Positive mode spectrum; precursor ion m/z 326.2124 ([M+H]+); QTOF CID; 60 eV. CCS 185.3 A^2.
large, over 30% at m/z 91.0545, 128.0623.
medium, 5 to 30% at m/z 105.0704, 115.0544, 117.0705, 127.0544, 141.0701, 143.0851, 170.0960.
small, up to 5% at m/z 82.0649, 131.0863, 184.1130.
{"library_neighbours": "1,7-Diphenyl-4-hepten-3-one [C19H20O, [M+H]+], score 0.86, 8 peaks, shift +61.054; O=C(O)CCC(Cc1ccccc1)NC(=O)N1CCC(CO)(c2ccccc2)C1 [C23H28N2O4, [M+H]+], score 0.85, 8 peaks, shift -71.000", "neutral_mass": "325.2042", "formula": "C21H27NO2", "fragments": "170.0960 C12H12N+, 143.0851 C11H11+, 141.0701 C11H9+, 128.0623 C10H8+, 127.0544 C10H7+, 117.0705 C9H9+, 115.0544 C9H7+, 91.0545 C7H7+", "smiles": "OCc1ccccc1C1CCN(CC(O)Cc2ccccc2)CC1"}
